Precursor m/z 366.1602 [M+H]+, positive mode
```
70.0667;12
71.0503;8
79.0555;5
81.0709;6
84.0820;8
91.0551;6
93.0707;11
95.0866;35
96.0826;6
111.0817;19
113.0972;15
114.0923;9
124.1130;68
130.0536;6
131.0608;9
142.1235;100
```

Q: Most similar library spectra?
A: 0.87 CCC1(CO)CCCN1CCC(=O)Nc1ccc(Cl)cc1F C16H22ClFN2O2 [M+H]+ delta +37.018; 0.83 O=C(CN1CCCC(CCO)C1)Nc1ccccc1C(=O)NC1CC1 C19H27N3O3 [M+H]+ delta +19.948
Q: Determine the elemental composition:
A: C16H23N5O3S
Q: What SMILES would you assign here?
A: n1nnc(CN2CCCC2(CC)CO)n1-c1ccc(S(C)(=O)=O)cc1
Q: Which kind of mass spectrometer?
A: Bruker timsTOF Pro 2
Q: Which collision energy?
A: 60 eV
Q: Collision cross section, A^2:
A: 191.2
